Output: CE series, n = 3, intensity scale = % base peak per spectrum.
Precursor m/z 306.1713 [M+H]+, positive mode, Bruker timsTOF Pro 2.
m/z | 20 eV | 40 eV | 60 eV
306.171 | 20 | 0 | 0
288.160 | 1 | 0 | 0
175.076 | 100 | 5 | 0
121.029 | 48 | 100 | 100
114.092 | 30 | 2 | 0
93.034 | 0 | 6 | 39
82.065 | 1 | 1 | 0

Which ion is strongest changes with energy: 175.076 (C11H11O2+) at the low end, 121.029 (C7H5O2+) at the high end.
fragments	175.076 C11H11O2+; 121.029 C7H5O2+; 114.092 C6H12NO+; 93.034 C6H5O+
formula	C17H23NO4
smiles	COC1CC(CO)N(C(=O)c2ccc(OCC3CC3)cc2)C1
